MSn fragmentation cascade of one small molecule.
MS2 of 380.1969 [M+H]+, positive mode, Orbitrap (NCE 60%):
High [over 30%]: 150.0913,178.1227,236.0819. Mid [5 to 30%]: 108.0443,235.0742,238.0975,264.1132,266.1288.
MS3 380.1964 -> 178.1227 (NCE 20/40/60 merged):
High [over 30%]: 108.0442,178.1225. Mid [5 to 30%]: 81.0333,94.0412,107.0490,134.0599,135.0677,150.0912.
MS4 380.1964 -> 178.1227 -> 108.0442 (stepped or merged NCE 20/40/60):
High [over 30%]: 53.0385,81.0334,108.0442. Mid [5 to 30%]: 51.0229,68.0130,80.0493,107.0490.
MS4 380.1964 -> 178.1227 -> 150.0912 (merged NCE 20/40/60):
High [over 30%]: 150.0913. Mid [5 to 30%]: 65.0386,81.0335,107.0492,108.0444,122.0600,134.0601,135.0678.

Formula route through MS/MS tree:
C22H26N3O3+ -(C11H10N2O2)-> C11H16NO+ -(C2H4)-> C9H12NO+
FORMULA	C22H25N3O3
SMILES	CCCN(c1ccc(OCC)cc1)c1nc(C(=O)OCC)nc2ccccc12
NAME	ethyl 4-[(4-ethoxyphenyl)(propyl)amino]quinazoline-2-carboxylate
